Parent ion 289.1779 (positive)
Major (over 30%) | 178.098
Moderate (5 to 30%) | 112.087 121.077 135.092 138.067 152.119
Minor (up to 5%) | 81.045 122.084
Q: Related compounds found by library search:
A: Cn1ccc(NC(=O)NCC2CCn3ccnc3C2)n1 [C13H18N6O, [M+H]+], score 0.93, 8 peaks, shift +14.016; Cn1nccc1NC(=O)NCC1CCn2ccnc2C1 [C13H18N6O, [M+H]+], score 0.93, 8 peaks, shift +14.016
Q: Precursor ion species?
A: [M+H]+
Q: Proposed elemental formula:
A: C14H20N6O
Q: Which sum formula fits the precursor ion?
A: C14H21N6O+
Q: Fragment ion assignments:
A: 178.098 C9H12N3O+, 152.119 C8H14N3+, 138.067 C6H8N3O+, 135.092 C8H11N2+, 122.084 C7H10N2+, 121.077 C7H9N2+, 112.087 C5H10N3+
Q: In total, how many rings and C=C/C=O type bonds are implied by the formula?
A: 8
Q: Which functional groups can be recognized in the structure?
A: urea, imidazole, pyrazole
Q: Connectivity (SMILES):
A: Cc1cc(NC(=O)NCC2CCn3ccnc3C2)nn1C
Q: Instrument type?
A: Bruker timsTOF Pro 2
Q: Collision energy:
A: 40 eV
Q: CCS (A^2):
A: 169.4
